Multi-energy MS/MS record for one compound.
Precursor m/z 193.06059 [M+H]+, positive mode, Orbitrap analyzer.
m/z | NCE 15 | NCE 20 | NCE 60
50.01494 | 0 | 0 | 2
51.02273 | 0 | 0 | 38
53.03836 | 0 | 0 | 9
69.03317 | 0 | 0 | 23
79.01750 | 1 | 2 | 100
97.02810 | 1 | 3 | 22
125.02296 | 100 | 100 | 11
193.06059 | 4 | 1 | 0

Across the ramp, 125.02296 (C6H5O3+) is the base peak at the low end and 79.01750 (C5H3O+) at the high end.
{"fragments": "125.02296 C6H5O3+; 97.02810 C5H5O2+; 79.01750 C5H3O+; 69.03317 C4H5O+; 51.02273 C4H3+", "formula": "C9H8N2O3", "smiles": "O=C(O)c1ccc(Cn2cccn2)o1"}
